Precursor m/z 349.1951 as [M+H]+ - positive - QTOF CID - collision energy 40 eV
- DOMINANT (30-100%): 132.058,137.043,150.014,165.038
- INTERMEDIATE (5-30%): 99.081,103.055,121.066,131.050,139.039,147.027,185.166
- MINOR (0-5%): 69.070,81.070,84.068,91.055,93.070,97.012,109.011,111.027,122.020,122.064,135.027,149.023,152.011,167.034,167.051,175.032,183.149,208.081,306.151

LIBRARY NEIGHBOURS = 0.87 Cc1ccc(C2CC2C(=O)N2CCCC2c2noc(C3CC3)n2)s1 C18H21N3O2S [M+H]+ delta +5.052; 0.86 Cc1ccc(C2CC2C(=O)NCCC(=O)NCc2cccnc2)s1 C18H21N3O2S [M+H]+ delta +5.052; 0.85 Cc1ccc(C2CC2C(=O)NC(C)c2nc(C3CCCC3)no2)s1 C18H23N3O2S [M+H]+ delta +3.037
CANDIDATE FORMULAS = C19H28N2O2S (+1.9 ppm), C14H26F2N6S (-8.5 ppm), C16H30Cl2N4 (+8.8 ppm), C17H27F3N2S (+9.0 ppm); 43 CHNOPSFCl formulas within 10 ppm
FORMULA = C19H28N2O2S
PRECURSOR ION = C19H29N2O2S+
FRAGMENTS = 185.166 C10H21N2O+, 165.038 C9H9OS+, 150.014 C8H6OS+, 147.027 C9H7S+, 137.043 C8H9S+
SMILES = Cc1ccc(C2CC2C(=O)N2CCN(CC3CCOCC3)CC2)s1
